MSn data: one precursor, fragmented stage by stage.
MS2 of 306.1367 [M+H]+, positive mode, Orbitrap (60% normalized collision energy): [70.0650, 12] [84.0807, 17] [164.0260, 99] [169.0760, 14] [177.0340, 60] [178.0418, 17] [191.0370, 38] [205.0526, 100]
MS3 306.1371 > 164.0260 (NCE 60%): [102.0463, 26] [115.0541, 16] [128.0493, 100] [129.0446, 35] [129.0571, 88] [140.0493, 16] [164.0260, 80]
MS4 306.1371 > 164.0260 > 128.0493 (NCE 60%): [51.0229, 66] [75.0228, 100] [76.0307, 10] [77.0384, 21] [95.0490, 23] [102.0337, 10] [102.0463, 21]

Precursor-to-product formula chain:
C16H21ClN3O+ -(C7H14N2O)-> C9H7ClN+ -(ClH)-> C9H6N+
{"formula": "C16H20ClN3O", "name": "3-[4-(7-chloro-4-quinolinyl)-1-piperazinyl]-1-propanol", "smiles": "OCCCN1CCN(c2ccnc3cc(Cl)ccc23)CC1"}
